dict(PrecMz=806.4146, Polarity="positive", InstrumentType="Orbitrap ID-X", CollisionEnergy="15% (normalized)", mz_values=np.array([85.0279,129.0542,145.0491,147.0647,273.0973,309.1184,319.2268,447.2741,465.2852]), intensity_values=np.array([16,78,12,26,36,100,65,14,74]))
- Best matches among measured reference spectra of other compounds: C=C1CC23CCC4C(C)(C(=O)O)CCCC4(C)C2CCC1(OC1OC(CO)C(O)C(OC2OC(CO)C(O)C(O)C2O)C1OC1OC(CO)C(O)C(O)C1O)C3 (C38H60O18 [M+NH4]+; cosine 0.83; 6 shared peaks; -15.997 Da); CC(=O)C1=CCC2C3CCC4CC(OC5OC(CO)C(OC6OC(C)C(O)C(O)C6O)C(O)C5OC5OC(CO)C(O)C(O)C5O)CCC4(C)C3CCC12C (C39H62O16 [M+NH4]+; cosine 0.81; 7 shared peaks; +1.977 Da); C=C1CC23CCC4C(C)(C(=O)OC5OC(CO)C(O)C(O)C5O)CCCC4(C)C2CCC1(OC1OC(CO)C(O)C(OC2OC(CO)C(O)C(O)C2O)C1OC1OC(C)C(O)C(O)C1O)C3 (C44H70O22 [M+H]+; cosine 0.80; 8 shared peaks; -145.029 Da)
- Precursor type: [M+NH4]+
- MolecularFormula: C38H60O17
- Exercise: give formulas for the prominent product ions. 465.2852 C26H41O7+, 319.2268 C20H31O3+, 309.1184 C12H21O9+, 273.0973 C12H17O7+, 129.0542 C6H9O3+
- Compound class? Prenol lipids
- Proposed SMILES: C=C1CC23CCC4C(C)(C(=O)OC5OC(CO)C(O)C(O)C5O)CCCC4(C)C2CCC1(OC1OC(CO)C(O)C(O)C1OC1OC(C)C(O)C(O)C1O)C3
- Common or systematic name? Dulcoside A
